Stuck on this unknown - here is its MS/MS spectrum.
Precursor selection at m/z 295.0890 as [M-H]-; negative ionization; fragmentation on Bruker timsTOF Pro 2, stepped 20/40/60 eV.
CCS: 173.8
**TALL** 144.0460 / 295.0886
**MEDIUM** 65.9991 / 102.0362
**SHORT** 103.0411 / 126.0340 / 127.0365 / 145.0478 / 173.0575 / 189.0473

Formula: C17H13FN2O2
Smiles: O=C(NCc1ncc(-c2ccccc2)o1)c1cccc(F)c1
